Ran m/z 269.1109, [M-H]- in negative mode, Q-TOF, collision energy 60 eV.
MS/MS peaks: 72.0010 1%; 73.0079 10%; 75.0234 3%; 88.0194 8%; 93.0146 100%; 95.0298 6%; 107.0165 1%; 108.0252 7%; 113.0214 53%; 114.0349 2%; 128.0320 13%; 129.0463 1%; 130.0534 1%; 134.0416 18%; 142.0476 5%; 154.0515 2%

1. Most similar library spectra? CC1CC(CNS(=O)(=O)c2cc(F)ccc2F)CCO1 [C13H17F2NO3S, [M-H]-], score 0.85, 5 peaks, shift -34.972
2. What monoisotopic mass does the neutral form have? 270.1180
3. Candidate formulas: C13H16F2N2O2 (+0.7 ppm), C8H22N4O2S2 (-0.9 ppm), C6H16F2N8S (-1.8 ppm), C18H19Cl (+2.4 ppm), C10H23ClN2O2S (+4.8 ppm); 21 CHNOPSFCl formulas within 10 ppm
4. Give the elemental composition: C13H16F2N2O2
5. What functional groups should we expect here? carboxylic acid; tertiary amine; aniline nitrogen; benzene ring; piperazine; aryl fluoride
6. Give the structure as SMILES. O=C(O)CCN1CCN(c2cc(F)ccc2F)CC1
7. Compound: 3-[4-(2,5-difluorophenyl)piperazin-1-yl]propanoic acid
